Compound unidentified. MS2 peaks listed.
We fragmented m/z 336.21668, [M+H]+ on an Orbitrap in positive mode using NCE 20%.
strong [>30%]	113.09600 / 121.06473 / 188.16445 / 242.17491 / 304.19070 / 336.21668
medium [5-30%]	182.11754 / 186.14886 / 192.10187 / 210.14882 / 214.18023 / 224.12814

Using [M+H]+, the arithmetic 336.21668 - 1.0073 gives 335.2094 Da for M.
5 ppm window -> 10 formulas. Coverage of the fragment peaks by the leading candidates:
C17H31F2NOS -0.1 ppm, 55%
C19H29NO4 -0.8 ppm, 100%
C13H30N5O3P +2.3 ppm, 58%
C12H29N7O2S -2.8 ppm, 63%
C16H30FNO5 -4.2 ppm, 49%
Top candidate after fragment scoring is C19H29NO4 at -0.8 ppm with RDBE 6.
Annotated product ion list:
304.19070 C18H26NO3+, loss of methanol (CH4O)
242.17491 C13H24NO3+, loss of C6H6O
224.12814 C12H18NO3+, loss of C7H12O
210.14882 C12H20NO2+, loss of C7H10O2
192.10187 C11H14NO2+, loss of C8H16O2
188.16445 C10H22NO2+, loss of C9H8O2
186.14886 C10H20NO2+, loss of C9H10O2
121.06473 C8H9O+, loss of C11H21NO3
113.09600 C7H13O+, loss of C12H17NO3
Confirmed: COCCN(CC1(C)CCOCC1)C(=O)C(C)Oc1ccccc1 (C19H29NO4).
